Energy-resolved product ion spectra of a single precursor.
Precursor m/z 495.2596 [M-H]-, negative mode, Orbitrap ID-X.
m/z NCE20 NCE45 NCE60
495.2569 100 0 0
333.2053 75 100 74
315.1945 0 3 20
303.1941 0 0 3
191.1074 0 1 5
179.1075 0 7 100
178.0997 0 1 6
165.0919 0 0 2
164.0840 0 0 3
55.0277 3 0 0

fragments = 333.2053 C20H29O4-; 315.1945 C20H27O3-; 179.1075 C11H15O2-
formula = C26H40O9
smiles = CC(C)c1cc2c(c(O)c1OC1OC(CO)C(O)C(O)C1O)CC1(O)CCC(O)C(C)(C)C1CC2
